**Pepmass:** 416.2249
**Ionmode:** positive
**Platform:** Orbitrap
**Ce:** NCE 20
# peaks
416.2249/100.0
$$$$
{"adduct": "[M+H]+", "formula": "C22H27F2N5O"}
